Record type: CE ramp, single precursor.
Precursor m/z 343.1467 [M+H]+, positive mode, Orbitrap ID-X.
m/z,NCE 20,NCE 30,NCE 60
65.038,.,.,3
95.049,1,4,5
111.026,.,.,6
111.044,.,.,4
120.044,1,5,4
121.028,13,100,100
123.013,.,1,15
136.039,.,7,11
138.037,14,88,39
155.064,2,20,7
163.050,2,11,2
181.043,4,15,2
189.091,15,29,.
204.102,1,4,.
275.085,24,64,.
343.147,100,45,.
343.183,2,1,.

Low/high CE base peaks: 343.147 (C19H23N2O2S+) / 121.028 (C7H5O2+).
- Assign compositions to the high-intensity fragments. 275.085 C14H15N2O2S+; 189.091 C12H13O2+; 181.043 C8H9N2OS+; 163.050 C8H7N2O2+; 155.064 C7H11N2S+; 138.037 C7H8NS+; 136.039 C7H6NO2+; 123.013 C6H5NS+
- Write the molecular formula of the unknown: C19H22N2O2S
- What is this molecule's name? 4-(cyclopentyloxy)-N'-[(5-ethyl-2-thienyl)methylene]benzohydrazide
- 2D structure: CCc1ccc(C=NNC(=O)c2ccc(OC3CCCC3)cc2)s1
